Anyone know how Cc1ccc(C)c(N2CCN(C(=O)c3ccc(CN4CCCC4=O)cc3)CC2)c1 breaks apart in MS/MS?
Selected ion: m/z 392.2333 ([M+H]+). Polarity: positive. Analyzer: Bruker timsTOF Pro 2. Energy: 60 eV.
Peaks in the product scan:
strong (>30%): 89.039 91.055 174.092 202.086
medium (5-30%): 98.060 105.034 106.066 118.065 132.081 146.060 146.097
CCS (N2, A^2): 210.2
